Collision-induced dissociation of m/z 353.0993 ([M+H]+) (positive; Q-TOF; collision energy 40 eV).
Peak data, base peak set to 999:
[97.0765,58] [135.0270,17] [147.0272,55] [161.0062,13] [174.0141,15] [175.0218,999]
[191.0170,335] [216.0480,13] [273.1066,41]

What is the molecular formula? C16H20N2O3S2
Contained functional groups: amide; secondary amine; benzene ring; piperazine; thiophene
Structure, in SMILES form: CC1CN(C(=O)c2sc3ccccc3c2CS(C)(=O)=O)CCN1
